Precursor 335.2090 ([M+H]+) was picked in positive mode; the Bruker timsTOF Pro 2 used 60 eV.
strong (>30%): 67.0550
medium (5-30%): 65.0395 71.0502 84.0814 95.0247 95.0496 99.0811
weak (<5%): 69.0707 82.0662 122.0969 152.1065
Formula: C17H26N4O3
Groups: amide; methoxy; piperidine; pyrazole
Smiles: CNC(=O)c1ccn(C2CCCN(C(=O)C3(COC)CCC3)C2)n1
